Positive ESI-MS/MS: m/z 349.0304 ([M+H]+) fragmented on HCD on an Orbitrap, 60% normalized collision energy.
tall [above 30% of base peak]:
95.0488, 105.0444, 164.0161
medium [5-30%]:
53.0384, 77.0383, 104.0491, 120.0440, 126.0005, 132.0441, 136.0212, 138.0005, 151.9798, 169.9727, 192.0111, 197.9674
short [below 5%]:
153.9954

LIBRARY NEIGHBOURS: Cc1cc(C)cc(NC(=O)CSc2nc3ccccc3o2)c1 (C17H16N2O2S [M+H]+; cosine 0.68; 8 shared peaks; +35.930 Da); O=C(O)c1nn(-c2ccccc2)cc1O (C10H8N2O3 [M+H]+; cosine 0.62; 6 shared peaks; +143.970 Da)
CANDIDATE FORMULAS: C16H11ClFN2O2P (+0.2 ppm), C14H14ClFO5S (-0.9 ppm), C9H15Cl2FN4O3S (+1.5 ppm), C15H12N2O4S2 (-2.1 ppm); 71 CHNOPSFCl formulas within 5 ppm
FORMULA: C15H12N2O4S2
PRECURSOR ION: C15H13N2O4S2+
FRAGMENTS: 169.9727 C6H4NOS2+, 164.0161 C8H6NOS+, 138.0005 C6H4NOS+, 120.0440 C7H6NO+, 77.0383 C6H5+
DIAGNOSTIC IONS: 77.0383 = phenyl
SMILES: C(=O)(CSc1nc2ccccc2o1)Nc1ccsc1C(=O)OC
